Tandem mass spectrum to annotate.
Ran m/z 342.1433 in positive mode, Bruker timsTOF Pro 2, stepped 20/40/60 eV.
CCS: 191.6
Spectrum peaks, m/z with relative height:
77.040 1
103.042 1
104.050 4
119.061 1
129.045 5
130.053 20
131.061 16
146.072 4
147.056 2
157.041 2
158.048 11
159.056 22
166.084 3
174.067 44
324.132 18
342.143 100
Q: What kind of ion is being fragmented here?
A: [M+H]+
Q: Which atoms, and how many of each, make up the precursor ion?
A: C16H19F3N3O2+
Q: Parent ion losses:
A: H2O (water) to 324.132
Q: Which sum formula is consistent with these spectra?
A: C16H18F3N3O2
Q: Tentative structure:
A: O=C(NC1CCC(C(F)(F)F)CC1)c1ccc2[nH]c(CO)nc2c1
